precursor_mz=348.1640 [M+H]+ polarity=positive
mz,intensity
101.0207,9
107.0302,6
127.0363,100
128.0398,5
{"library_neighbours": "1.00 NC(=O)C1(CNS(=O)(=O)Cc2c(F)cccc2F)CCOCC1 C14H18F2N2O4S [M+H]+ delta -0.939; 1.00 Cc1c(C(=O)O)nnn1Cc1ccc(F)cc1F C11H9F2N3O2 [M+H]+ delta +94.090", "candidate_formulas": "C17H19F2N5O (+2.8 ppm), C10H27FN5O3PS (+3.2 ppm), C10H24F2N5O4P (+9.6 ppm), C19H22FNO4 (+9.9 ppm); 48 CHNOPSFCl formulas within 10 ppm", "formula": "C17H19F2N5O", "fragments": "127.0363 C7H5F2+", "smiles": "Cc1noc2ncnc(N(CCN(C)C)Cc3ccc(F)c(F)c3)c12", "instrument": "Bruker timsTOF Pro 2", "collision_energy": "60 eV", "ccs": "179.9"}
